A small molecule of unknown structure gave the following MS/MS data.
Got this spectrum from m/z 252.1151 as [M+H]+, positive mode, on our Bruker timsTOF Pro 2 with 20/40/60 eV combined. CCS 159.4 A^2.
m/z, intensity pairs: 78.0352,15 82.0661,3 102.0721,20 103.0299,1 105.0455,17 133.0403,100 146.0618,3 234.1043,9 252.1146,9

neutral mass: 251.1070
precursor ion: C12H15FN3O2+
fragments: 234.1043 C12H13FN3O+; 102.0721 C5H9FN+
neutral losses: H2O (water) to 234.1043
formula: C12H14FN3O2
rdbe: 7
groups: amide, alcohol, nitrile, pyrrolidine
smiles: Cn1cc(C#N)cc1C(=O)N1CC(F)CC1CO
